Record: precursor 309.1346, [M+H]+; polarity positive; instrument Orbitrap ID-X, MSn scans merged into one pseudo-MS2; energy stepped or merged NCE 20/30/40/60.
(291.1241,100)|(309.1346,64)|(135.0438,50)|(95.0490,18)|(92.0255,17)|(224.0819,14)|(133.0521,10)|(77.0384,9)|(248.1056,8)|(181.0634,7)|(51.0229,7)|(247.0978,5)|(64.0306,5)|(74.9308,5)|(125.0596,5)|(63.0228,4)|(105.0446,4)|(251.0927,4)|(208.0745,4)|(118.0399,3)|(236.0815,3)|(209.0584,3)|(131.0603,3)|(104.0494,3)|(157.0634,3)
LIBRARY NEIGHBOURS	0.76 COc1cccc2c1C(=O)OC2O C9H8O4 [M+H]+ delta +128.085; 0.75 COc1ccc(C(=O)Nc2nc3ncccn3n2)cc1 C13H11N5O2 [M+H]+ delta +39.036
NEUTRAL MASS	308.1273
FORMULA	C17H16N4O2
PRECURSOR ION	C17H17N4O2+
FRAGMENTS	291.1241 C17H15N4O+; 247.0978 C15H11N4+; 135.0438 C8H7O2+; 133.0521 C8H7NO+; 95.0490 C6H7O+; 92.0255 C6H4O+; 77.0384 C6H5+; 64.0306 C5H4+
NAME	N-{2-CYCLOPROPYL-[1,2,4]TRIAZOLO[1,5-A]PYRIDIN-8-YL}-4-METHOXYBENZAMIDE
SMILES	COc1ccc(C(=O)Nc2cccn3nc(C4CC4)nc23)cc1
